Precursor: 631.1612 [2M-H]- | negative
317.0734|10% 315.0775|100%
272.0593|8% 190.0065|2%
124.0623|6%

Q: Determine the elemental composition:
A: C14H13ClN6O
Q: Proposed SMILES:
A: O=C(Cc1c[nH]c2cc(Cl)ccc12)NC1(c2nnn[nH]2)CC1
Q: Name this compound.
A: 2-(6-chloro-1H-indol-3-yl)-N-[1-(1H-1,2,3,4-tetrazol-5-yl)cyclopropyl]acetamide
Q: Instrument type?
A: Bruker timsTOF Pro 2
Q: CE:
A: 40 eV
Q: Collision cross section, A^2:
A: 228.4
